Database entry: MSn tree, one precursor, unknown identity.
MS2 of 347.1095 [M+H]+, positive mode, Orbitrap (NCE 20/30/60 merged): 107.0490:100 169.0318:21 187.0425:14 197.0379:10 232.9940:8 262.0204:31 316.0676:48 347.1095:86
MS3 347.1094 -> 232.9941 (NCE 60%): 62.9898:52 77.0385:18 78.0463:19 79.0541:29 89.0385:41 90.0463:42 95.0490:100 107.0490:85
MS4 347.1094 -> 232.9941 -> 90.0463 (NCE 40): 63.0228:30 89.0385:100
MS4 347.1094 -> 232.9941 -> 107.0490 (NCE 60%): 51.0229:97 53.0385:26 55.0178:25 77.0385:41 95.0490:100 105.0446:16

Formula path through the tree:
C14H23N2O4S2+ -(C6H14N2)-> C8H9O4S2+ -(CH3O4S2)-> C7H6+
Which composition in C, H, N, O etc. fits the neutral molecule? C14H22N2O4S2. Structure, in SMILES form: c1(C)ccc(S(C)(=O)=O)cc1S(=O)(=O)N1CCC(NC)CC1.
